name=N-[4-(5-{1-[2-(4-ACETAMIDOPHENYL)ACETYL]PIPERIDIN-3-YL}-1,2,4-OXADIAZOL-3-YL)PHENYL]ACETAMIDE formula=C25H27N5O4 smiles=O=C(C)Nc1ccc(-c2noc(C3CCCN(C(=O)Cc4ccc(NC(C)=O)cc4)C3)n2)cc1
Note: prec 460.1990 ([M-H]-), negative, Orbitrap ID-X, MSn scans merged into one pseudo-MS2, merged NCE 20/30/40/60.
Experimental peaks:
+++ [30-100%]: m/z 174.0665 [C9H8N3O-]; 132.0562 [C7H6N3-]; 131.0484 [C7H5N3-]
++ [5-30%]: m/z 285.1343 [C15H17N4O2-]; 169.0976; 158.0354 [C8H4N3O-]; 58.0295 [C2H4NO-]
+ [0-5%]: m/z 284.1396; 173.0588 [C9H7N3O-]; 151.0871; 127.0872; 41.9982 [CNO-]; 41.0142 [CHN2-]
